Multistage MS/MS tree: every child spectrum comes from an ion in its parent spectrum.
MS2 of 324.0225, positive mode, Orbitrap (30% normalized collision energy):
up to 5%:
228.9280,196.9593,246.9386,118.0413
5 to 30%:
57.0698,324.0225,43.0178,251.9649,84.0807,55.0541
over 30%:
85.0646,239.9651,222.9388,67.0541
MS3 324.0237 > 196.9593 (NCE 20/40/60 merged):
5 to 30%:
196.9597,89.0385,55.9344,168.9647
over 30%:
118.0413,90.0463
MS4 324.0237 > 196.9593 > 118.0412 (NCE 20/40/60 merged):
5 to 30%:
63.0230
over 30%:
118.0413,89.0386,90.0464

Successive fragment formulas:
C14H15BrNO3+ -(C6H9NO2)-> C8H6BrO+ -(Br)-> C8H6O+
Question: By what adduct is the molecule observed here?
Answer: [M+H]+
Question: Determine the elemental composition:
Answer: C14H14BrNO3
Question: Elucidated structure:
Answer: C1CCC(CNC(=O)c2cc3cc(Br)ccc3o2)O1
